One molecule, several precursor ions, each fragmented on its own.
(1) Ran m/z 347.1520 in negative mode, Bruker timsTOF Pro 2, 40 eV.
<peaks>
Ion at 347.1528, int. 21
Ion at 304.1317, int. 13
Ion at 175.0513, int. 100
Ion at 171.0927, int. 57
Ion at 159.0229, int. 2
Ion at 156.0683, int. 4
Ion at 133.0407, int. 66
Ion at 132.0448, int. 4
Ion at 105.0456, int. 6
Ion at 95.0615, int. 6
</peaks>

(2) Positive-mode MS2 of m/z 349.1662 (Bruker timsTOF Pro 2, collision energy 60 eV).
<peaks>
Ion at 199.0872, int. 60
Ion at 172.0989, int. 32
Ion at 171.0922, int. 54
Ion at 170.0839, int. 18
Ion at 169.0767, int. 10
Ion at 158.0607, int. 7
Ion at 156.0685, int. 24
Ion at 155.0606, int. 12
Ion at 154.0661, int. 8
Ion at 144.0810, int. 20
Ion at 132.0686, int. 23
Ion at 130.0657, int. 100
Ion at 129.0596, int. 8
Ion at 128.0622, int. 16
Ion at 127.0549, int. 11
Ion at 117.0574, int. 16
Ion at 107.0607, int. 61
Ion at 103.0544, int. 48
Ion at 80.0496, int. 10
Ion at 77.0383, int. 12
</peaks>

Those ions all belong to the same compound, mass 348.1593 from 347.1520 as [M-H]-, 348.1589 from 349.1662 as [M+H]+.
FORMULA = C20H20N4O2
FRAGMENTS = from the [M+H]+ precursor, 199.0872 C12H11N2O+; 172.0989 C11H12N2+; 171.0922 C11H11N2+; 156.0685 C10H8N2+; 107.0607 C6H7N2+
SMILES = c1c(C)nn(-c2ccc(C(=O)Nc3ccc(NC(C)=O)cc3)cc2)c1C
NAME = 4-(3,5-dimethyl-1H-pyrazol-1-yl)-N-(4-acetamidophenyl)benzamide
